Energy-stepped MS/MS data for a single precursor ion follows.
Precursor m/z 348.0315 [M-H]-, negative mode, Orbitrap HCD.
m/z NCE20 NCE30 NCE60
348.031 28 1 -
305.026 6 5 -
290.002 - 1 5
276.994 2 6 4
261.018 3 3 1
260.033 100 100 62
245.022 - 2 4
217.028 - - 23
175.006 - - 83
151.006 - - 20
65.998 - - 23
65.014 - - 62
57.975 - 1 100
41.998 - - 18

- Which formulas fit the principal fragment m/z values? 217.028 C10H6ClN4-, 57.975 CNS-, 41.998 CNO-
- So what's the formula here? C14H12ClN5O2S
- Please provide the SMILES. CC(Sc1nc2c(cnn2-c2cccc(Cl)c2)c(=O)[nH]1)C(N)=O
- Record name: HS38
